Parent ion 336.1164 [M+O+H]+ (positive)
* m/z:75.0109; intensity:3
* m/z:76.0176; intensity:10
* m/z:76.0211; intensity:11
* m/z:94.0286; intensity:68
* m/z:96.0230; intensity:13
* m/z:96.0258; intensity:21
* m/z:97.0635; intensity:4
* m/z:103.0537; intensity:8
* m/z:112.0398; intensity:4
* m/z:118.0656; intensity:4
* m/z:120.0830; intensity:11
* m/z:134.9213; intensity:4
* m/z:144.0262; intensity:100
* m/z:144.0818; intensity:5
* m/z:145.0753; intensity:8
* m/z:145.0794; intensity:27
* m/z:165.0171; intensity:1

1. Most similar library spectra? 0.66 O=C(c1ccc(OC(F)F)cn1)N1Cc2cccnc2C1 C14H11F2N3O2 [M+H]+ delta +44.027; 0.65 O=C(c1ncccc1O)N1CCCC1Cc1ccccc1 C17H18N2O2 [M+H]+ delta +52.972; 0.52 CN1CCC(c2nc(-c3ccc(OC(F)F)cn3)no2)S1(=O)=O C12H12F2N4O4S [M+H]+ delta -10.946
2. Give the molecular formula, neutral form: C16H15F2N3O2
3. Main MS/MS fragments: 145.0753 C9H9N2+; 144.0262 C6H4F2NO+; 96.0230 C5H3FN+; 94.0286 C5H4NO+; 76.0176 C5H2N+
4. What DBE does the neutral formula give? 10
5. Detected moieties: amide; pyridine; pyrrolidine
6. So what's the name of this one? 5-(difluoromethoxy)-2-[3-(pyridin-2-yl)pyrrolidine-1-carbonyl]pyridine
7. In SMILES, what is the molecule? O=C(c1ccc(OC(F)F)cn1)N1CCC(c2ccccn2)C1
8. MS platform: Bruker timsTOF Pro 2
9. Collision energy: 60 eV
10. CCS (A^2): 174.1
